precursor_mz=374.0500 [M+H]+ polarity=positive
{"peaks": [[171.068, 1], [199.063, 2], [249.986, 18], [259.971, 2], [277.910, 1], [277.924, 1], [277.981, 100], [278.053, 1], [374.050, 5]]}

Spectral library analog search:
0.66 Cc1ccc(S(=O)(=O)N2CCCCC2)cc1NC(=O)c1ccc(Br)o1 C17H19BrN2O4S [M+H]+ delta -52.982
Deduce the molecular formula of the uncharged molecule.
C17H16BrN3O2
Can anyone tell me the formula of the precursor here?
C17H17BrN3O2+
Note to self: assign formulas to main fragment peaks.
277.981 C12H9BrNO2+, 249.986 C11H9BrNO+
Rings/DBs:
11
Structural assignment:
Cc1cc(C)n(Cc2ccc(C(=O)Nc3cccc(Br)c3)o2)n1
MS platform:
Orbitrap ID-X
Which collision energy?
NCE 20%
